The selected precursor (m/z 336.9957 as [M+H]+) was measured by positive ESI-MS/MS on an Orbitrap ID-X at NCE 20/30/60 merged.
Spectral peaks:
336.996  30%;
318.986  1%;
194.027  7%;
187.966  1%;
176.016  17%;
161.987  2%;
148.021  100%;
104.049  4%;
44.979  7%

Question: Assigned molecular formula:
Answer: C15H10Cl2N2OS
Question: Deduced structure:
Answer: O=C(Cc1nc2ccccc2s1)Nc1c(Cl)cccc1Cl
